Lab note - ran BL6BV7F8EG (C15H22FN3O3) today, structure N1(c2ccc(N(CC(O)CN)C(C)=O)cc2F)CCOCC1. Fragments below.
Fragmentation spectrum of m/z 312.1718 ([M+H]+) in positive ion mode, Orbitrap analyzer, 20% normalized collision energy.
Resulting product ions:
'116.070' '28' C5H10NO2+
'191.118' '5' C11H15N2O+
'195.093' '6' C10H12FN2O+
'196.101' '4' C10H13FN2O+
'235.124' '8' C13H16FN2O+
'294.161' '27' C15H21FN3O2+
'295.145' '78' C15H20FN2O3+
'312.172' '100' C15H23FN3O3+
